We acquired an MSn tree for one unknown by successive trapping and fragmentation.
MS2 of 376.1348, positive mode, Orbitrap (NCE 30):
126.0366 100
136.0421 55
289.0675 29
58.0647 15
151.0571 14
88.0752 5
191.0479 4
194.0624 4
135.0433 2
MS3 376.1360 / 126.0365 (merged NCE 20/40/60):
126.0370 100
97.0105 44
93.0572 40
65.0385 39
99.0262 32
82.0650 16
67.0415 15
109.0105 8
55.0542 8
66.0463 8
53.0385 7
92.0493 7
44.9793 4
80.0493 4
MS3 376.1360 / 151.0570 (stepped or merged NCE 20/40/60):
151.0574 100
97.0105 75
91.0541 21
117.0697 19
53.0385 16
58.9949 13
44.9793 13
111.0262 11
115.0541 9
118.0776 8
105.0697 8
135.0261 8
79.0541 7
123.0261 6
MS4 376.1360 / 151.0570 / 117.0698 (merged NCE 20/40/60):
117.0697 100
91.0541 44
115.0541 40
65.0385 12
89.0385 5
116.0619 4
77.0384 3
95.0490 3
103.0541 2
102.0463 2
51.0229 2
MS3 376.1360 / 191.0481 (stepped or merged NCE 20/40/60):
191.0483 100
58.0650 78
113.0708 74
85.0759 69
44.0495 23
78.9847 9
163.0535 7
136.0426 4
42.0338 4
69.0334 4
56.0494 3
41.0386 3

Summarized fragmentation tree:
C15H26N3O4S2+, minus C9H18N2O4S gives C6H8NS+
C15H26N3O4S2+, minus C6H15N3O4S gives C9H11S+, minus H2S gives C9H9+
C15H26N3O4S2+, minus C9H15NOS gives C6H11N2O3S+
{"adduct": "[M+H]+", "formula": "C15H25N3O4S2", "smiles": "CC(C)(NS(C)(=O)=O)C(=O)NCC(c1cccs1)N1CCOCC1"}
